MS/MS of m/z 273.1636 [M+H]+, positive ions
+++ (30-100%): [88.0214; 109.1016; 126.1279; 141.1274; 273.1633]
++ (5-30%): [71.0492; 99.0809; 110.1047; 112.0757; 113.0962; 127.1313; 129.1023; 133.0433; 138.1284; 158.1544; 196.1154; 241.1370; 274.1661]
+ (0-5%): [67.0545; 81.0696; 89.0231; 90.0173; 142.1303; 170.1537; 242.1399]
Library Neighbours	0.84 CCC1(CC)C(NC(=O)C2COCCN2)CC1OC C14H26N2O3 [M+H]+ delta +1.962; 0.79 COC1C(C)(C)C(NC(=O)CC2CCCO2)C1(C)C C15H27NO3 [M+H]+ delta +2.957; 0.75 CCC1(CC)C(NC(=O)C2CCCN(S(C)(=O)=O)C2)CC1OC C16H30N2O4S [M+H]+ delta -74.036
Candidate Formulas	C13H21F5 (-0.1 ppm), C13H24N2O2S (+1.7 ppm), C15H25ClO2 (+7.4 ppm), C13H21FN2O3 (+9.9 ppm); 12 CHNOPSFCl formulas within 10 ppm
Formula	C13H24N2O2S
Precursor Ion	C13H25N2O2S+
Fragments	241.1370 C12H21N2OS+, 158.1544 C9H20NO+, 141.1274 C9H17O+, 133.0433 C4H9N2OS+, 126.1279 C8H16N+, 113.0962 C7H13O+, 109.1016 C8H13+, 88.0214 C3H6NS+
Smiles	CCC1(CC)C(NC(=O)C2CSCN2)CC1OC
Name	N-(2,2-diethyl-3-methoxycyclobutyl)-1,3-thiazolidine-4-carboxamide
Instrument	Bruker timsTOF Pro 2
Collision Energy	20 eV
Ccs	162.8
